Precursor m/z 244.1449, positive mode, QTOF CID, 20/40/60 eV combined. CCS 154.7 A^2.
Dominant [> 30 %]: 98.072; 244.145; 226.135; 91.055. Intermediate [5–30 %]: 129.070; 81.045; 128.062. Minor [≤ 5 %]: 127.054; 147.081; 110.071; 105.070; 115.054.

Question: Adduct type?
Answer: [M+H]+
Question: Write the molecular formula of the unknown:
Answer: C14H17N3O
Question: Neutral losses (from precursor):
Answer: H2O (water) to 226.135
Question: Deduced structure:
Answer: n1[nH]c(NC(=O)CCCc2ccccc2)cc1C
